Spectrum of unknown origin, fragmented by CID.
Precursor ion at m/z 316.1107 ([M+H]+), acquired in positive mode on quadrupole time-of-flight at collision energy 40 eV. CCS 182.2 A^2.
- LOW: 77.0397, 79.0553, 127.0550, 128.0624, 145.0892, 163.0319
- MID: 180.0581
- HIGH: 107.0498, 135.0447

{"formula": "C18H18ClNO2", "name": "4-{[3-(4-chlorophenyl)pyrrolidin-1-yl]methyl}benzoic acid", "smiles": "O=C(O)c1ccc(CN2CCC(c3ccc(Cl)cc3)C2)cc1"}
